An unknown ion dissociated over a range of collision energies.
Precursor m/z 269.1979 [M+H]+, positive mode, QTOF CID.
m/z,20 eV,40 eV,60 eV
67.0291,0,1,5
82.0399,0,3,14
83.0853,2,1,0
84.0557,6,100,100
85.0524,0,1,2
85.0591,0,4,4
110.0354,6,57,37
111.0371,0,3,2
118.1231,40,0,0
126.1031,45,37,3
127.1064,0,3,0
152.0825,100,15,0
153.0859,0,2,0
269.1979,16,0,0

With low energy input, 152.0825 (C7H10N3O+) is the prominent product ion; with high energy input, 84.0557 (C3H6N3+) is.
1. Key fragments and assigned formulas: 152.0825 C7H10N3O+, 126.1031 C6H12N3+, 118.1231 C6H16NO+, 110.0354 C4H4N3O+, 84.0557 C3H6N3+, 82.0399 C3H4N3+
2. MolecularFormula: C13H24N4O2
3. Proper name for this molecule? 3-[(2S)-1-hydroxy-3,3-dimethylbutan-2-yl]-1-(1-propyl-1H-pyrazol-5-yl)urea
4. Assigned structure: c1cc(NC(=O)NC(CO)C(C)(C)C)n(CCC)n1
